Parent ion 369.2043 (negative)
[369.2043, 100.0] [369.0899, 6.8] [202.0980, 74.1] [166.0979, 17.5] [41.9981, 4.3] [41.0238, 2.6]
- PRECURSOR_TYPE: [M-H]-
- Which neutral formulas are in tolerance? C15H31FN2O7 (+0.1 ppm), C19H26N6O2 (-0.4 ppm), C11H28ClFN10O (-1.2 ppm), C24H31FS (-4.0 ppm); 24 CHNOPSFCl formulas within 5 ppm
- Which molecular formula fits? C19H26N6O2
- Functional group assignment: amide, lactam, pyrazole
- Which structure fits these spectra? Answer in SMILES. Cc1nn(C)c(C)c1CC(=O)NC1CC(=O)N(C2CC2)C1c1ccnn1C
- Which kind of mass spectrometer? Orbitrap ID-X
- CE: NCE 20%
